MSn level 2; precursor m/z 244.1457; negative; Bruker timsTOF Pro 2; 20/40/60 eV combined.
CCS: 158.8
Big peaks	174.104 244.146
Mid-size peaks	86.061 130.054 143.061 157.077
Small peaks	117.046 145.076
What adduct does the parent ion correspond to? [M-H]-
State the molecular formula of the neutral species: C14H19N3O
Formula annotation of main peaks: 174.104 C10H12N3-, 130.054 C8H6N2-, 86.061 C4H8NO-
Rings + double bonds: 7
Structure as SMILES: C(CCNC(=O)C(C)C)c1nc2ccccc2[nH]1
